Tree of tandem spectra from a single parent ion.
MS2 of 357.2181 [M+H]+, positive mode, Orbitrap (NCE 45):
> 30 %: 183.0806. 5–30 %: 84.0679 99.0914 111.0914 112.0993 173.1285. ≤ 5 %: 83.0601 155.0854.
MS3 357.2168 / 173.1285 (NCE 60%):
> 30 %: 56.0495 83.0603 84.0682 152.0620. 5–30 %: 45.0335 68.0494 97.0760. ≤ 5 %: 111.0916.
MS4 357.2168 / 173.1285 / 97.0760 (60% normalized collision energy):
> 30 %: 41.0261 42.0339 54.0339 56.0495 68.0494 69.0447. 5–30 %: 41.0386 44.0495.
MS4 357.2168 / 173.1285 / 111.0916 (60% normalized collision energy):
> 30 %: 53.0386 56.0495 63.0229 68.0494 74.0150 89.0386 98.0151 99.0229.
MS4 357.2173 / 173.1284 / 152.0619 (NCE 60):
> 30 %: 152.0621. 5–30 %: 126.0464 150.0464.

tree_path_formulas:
C21H29N2O3+, minus C13H12O gives C8H17N2O2+, minus C3H8O2 gives C5H9N2+
C21H29N2O3+, minus C13H12O gives C8H17N2O2+, minus C2H6O2 gives C6H11N2+
1. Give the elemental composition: C21H28N2O3
2. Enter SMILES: OCCOCCN1CCN(Cc2cccc(Oc3ccccc3)c2)CC1
